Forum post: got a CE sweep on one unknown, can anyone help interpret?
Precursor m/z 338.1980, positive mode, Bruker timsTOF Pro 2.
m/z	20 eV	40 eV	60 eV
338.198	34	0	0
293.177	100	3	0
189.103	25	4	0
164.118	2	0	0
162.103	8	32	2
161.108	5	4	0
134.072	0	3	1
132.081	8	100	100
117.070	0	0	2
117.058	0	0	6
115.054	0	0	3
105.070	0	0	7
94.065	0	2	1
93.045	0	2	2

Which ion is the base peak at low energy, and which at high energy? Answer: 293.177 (C18H21N4+) and 132.081 (C9H10N+), respectively.
Which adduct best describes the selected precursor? [M+H]+
Which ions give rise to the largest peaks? 293.177 C18H21N4+; 189.103 C11H13N2O+; 162.103 C9H12N3+; 132.081 C9H10N+
Which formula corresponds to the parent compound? C19H23N5O
Inferred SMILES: C1CN(Cc2nnc(C3CC3)n2C2CC2)C(C(N)=O)c2ccccc21
What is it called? 2-[(4,5-dicyclopropyl-4H-1,2,4-triazol-3-yl)methyl]-1,2,3,4-tetrahydroisoquinoline-1-carboxamide
